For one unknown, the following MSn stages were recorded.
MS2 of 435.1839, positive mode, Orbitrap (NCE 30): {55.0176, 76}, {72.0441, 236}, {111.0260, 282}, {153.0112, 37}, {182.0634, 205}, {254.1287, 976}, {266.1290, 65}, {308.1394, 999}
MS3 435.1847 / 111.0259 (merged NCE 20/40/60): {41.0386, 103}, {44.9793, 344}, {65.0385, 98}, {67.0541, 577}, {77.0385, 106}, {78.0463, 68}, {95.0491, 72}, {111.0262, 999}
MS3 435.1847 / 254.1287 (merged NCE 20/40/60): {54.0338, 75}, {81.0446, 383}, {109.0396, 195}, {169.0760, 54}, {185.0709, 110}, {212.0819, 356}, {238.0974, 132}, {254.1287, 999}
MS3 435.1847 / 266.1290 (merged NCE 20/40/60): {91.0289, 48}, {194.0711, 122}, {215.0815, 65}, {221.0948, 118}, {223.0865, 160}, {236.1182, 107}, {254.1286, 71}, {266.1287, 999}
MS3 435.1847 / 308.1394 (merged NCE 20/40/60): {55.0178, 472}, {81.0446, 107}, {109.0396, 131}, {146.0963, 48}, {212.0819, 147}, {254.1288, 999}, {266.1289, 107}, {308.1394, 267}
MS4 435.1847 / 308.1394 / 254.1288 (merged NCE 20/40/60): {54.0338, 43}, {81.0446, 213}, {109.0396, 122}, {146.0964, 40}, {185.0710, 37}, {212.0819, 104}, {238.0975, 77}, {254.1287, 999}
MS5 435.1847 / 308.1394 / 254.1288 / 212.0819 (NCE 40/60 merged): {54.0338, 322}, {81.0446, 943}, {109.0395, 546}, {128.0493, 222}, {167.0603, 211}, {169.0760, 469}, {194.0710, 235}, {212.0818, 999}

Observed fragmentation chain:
C24H27N4O2S+, minus C18H20N4O2 gives C6H7S+
C24H27N4O2S+, minus C9H11NOS gives C15H16N3O+
C24H27N4O2S+, minus C8H11NOS gives C16H16N3O+
C24H27N4O2S+, minus C6H9NS gives C18H18N3O2+, minus C3H2O gives C15H16N3O+, minus C3H6 gives C12H10N3O+
ADDUCT: [M+H]+
FORMULA: C24H26N4O2S
SMILES: CC(C)c1ccc(-c2cc3c(=O)n(CCC(=O)NCCc4cccs4)ccn3n2)cc1
